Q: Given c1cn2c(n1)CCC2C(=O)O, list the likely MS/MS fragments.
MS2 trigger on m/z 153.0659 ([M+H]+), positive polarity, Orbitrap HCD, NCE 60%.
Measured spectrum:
intense: 81.044 [C4H5N2+] 107.060 [C6H7N2+]. moderate: 54.034 80.049 [C5H6N+] 82.052 [C4H6N2+] 108.068 [C6H8N2+] 125.071 [C6H9N2O+] 153.066 [C7H9N2O2+]. faint: 42.034 53.038 [C4H5+] 69.044 [C3H5N2+] 106.052 [C6H6N2+].
